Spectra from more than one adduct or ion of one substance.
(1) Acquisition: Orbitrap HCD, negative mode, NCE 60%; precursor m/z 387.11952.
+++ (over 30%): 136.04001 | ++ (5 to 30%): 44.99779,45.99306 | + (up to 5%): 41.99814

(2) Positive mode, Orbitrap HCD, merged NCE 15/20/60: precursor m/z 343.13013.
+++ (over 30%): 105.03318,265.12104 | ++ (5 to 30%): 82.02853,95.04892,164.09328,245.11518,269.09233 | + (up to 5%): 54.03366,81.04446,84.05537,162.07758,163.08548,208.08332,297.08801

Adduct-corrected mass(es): 342.1213 from 387.11952 as [M+HCOO]-, 342.1229 from 343.13013 as [M+H]+.
- Elemental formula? C18H18N2O5
- Identify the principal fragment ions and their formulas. from the [M+H]+ precursor, 269.09233 C15H13N2O3+, 208.08332 C10H12N2O3+, 105.03318 C7H5O+, 82.02853 C4H4NO+
- Proposed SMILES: CCOC(=O)C(Cc1ccc([N+](=O)[O-])cc1)NC(=O)c1ccccc1
